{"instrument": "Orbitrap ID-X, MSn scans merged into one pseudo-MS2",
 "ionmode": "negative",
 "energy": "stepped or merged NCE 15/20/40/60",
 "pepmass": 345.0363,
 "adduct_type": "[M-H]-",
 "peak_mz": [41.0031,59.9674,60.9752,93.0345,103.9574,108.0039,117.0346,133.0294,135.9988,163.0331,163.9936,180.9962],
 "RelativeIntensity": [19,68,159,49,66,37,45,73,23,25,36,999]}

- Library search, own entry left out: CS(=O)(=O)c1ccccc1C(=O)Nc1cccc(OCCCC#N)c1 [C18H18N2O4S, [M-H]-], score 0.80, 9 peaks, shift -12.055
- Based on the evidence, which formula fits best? C16H14N2O3S2
- Which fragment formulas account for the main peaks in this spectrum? 180.9962 C8H5O3S-, 163.9936 C8H4O2S-, 108.0039 C6H4S-, 60.9752 CHOS-, 59.9674 COS-
- Report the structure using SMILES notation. Cc1nc2cc(NC(=O)c3ccccc3S(C)(=O)=O)ccc2s1
